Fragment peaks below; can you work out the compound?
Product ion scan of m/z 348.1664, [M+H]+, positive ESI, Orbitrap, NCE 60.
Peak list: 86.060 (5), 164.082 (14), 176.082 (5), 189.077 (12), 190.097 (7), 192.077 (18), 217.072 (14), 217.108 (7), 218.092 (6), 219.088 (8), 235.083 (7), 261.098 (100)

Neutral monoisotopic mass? 347.1594
What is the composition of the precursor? C16H22N5O4+
Formula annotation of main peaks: 261.098 C12H13N4O3+, 217.072 C10H9N4O2+, 189.077 C9H9N4O+
How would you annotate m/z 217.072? C10H9N4O2+
What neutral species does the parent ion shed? C4H9NO (morpholine) to 261.098
From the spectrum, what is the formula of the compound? C16H21N5O4
Degree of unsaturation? 9
Functional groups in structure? tertiary amine, morpholine, imidazole, pyrimidine
Can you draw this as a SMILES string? N1(CCn2c(=O)c3c(nc4oc(C)c(C)n43)n(C)c2=O)CCOCC1
